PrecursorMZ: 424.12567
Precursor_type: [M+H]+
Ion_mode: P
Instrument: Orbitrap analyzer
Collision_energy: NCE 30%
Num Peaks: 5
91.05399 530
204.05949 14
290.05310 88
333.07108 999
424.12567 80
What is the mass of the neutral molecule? 423.1188
Formula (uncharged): C21H21N5OS2
Calculated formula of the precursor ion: C21H22N5OS2+
Identify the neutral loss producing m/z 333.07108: C7H7
How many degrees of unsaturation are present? 14
Compound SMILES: CC(=O)CSc1nnc(-c2sc3nc(C)cc(C)c3c2N)n1Cc1ccccc1
